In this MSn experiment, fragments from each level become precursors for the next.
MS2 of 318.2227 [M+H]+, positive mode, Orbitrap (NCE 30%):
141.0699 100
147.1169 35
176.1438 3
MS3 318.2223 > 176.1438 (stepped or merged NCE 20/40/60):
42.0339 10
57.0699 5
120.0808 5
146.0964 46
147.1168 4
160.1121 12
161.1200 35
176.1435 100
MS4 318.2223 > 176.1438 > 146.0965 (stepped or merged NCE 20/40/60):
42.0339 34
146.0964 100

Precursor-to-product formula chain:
C23H28N+ -(C11H10)-> C12H18N+ -(C2H6)-> C10H12N+
Q: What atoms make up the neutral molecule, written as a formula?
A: C23H27N
Q: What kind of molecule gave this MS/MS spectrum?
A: Naphthalenes
Q: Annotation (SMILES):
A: CN(Cc1ccc(C(C)(C)C)cc1)Cc1cccc2ccccc12
Q: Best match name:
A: butenafine
